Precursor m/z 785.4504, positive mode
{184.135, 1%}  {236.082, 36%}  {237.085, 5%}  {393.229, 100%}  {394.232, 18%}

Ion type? [2M+H]+. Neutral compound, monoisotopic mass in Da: 392.2212. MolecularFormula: C23H28N4O2. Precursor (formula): C46H57N8O4+. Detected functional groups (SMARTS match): amide; benzene ring; pyridine; pyrazole. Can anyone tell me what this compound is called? 1-benzyl-N-[(oxan-2-yl)methyl]-N-propyl-1H-pyrazolo[3,4-b]pyridine-5-carboxamide. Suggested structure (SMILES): CCCN(CC1CCCCO1)C(=O)c1cnc2c(cnn2Cc2ccccc2)c1. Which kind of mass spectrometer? Bruker timsTOF Pro 2. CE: stepped 20/40/60 eV. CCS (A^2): 278.0.
